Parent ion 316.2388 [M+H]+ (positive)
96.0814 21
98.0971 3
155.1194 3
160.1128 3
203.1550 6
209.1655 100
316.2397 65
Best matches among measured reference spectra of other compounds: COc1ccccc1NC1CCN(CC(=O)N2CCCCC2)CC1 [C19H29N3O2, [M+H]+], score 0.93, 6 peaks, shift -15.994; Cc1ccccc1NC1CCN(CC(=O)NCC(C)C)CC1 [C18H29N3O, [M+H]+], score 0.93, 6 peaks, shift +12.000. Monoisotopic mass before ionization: 315.2311. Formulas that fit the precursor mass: C19H29N3O (+1.5 ppm), C16H30FN3O2 (-2.2 ppm), C16H33N3OS (-9.2 ppm); 8 CHNOPSFCl formulas within 10 ppm. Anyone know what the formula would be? C19H29N3O. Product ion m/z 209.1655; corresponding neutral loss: C7H9N. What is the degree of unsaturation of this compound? 7. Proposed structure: Cc1ccc(NC2CCN(CC(=O)NC3CCCC3)CC2)cc1. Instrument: Bruker timsTOF Pro 2. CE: 20 eV. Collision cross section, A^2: 187.1.
